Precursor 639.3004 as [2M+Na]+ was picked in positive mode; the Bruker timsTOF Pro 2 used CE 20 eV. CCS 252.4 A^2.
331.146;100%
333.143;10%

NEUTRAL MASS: 308.1558
FORMULA: C16H24N2O2S
RDBE: 6
